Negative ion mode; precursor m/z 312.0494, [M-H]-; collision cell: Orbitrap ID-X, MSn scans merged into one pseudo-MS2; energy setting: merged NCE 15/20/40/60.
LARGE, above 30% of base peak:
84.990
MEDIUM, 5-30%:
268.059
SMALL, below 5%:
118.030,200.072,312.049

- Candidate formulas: C14H10F3NO4 (+1.5 ppm), C10H15ClF2N3O2P (+2.6 ppm), C10H12FN7S2 (-4.1 ppm), C8H11F3N5O3P (+4.8 ppm); 30 CHNOPSFCl formulas within 5 ppm
- Top-ranked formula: C14H10F3NO4
- Precursor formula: C14H9F3NO4-
- Annotated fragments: 268.059 C13H9F3NO2-, 118.030 C7H4NO-, 84.990 CF3O-
- Can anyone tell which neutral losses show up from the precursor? CO2 (carbon dioxide) to 268.059
- Putative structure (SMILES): O=C(O)c1c(-c2ccccc2OC(F)(F)F)noc1C1CC1
